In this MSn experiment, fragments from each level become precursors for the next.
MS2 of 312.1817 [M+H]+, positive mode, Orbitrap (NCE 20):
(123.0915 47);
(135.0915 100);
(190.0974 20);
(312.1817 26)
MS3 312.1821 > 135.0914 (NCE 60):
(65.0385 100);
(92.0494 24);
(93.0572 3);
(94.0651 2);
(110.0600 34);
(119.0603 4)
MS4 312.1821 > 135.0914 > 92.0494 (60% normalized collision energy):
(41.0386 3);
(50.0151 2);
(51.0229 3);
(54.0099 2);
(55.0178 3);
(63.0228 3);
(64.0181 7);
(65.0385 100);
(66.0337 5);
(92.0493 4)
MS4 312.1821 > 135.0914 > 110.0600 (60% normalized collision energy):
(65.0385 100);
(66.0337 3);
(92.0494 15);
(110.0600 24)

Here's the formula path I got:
C17H22N5O+ -(C9H11N3O)-> C8H11N2+ -(C2H5N)-> C6H6N+
{"formula": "C17H21N5O", "smiles": "CN(C)c1ncccc1CNC(=O)c1ncnc2c1CCCC2"}
